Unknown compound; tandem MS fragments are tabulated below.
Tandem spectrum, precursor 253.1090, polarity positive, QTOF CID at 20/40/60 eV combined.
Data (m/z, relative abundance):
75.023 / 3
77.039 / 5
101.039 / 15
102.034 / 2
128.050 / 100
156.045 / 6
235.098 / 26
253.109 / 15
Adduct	[M+H]+
Neutral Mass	252.1011
Precursor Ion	C14H13N4O+
Diagnostic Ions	77.039 = phenyl
Formula	C14H12N4O
Smiles	Cn1ccc(NC(=O)c2ccc3ccccc3n2)n1
Name	N-(1-methyl-1H-pyrazol-3-yl)quinoline-2-carboxamide
